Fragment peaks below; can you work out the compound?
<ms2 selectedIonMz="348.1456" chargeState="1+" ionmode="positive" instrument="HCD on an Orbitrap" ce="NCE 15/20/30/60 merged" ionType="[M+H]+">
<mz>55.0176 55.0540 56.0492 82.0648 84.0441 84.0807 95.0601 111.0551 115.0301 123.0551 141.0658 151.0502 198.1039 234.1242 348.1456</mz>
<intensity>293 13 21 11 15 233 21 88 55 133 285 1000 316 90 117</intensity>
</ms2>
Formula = C16H18FN5O3
Smiles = Cc1cc(=O)n(CC(=O)N2CCC(Oc3ncc(F)cn3)CC2)cn1
